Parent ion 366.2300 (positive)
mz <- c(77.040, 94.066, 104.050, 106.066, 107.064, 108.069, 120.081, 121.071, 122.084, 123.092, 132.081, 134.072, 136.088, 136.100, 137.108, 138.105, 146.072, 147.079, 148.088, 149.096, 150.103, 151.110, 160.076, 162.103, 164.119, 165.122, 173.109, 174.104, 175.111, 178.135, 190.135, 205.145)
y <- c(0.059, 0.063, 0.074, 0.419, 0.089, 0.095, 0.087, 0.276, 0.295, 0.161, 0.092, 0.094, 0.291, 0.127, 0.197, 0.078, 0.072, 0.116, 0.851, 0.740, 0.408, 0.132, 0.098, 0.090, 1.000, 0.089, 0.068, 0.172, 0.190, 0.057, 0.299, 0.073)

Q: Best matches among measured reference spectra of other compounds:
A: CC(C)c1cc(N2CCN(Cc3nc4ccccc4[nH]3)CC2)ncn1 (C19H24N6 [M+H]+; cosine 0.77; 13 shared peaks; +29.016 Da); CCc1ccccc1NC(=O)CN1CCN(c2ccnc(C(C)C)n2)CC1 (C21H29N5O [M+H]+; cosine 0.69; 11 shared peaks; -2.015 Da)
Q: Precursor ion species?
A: [M+H]+
Q: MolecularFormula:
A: C21H27N5O
Q: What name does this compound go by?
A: 1-phenyl-3-{4-[6-(propan-2-yl)pyrimidin-4-yl]piperazin-1-yl}pyrrolidin-2-one
Q: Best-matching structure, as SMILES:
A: CC(C)c1cc(N2CCN(C3CCN(c4ccccc4)C3=O)CC2)ncn1
Q: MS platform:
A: Bruker timsTOF Pro 2
Q: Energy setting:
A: 60 eV
Q: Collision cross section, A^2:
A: 192.3
